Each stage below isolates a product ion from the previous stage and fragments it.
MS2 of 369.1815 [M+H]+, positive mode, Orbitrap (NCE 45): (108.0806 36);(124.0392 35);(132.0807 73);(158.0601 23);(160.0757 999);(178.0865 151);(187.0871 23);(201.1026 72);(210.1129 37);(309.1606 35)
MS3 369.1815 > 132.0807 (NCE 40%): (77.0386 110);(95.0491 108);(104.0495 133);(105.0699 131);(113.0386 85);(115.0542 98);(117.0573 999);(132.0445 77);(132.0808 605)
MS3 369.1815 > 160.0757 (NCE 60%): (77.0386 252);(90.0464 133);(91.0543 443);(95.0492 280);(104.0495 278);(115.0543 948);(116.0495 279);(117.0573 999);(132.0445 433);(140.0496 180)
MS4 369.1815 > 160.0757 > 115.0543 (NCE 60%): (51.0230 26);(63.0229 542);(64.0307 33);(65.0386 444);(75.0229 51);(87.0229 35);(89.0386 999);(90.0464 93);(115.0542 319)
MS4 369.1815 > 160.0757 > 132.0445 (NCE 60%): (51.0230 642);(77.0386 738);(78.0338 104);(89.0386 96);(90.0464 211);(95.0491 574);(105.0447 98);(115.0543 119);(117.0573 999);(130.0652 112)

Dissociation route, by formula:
C21H25N2O4+ -(C12H15NO4)-> C9H10N+
C21H25N2O4+ -(C11H15NO3)-> C10H10NO+ -(CH3NO)-> C9H7+
C21H25N2O4+ -(C11H15NO3)-> C10H10NO+ -(C2H4)-> C8H6NO+
1. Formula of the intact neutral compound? C21H24N2O4
2. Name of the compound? Mitraphylline
3. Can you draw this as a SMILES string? COC(=O)C1=COC(C)C2CN3CCC4(C(=O)Nc5ccccc54)C3CC12
